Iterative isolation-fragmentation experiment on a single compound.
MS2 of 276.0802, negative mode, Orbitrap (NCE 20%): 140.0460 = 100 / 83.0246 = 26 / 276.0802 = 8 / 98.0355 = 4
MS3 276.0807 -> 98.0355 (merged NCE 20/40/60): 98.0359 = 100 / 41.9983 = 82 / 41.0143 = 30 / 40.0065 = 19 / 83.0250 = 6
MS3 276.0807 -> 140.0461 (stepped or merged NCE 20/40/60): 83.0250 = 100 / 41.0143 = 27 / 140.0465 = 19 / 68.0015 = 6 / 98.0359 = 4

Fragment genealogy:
C13H14N3O2S- -(C10H10OS)-> C3H4N3O-
C13H14N3O2S- -(C8H8S)-> C5H6N3O2-
PRECURSOR_TYPE: [M-H]-. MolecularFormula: C13H15N3O2S. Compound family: Benzenoids > Benzene and substituted derivatives. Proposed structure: CC(=O)NC1=NN(C(C)=O)C(C)(c2ccccc2)S1.
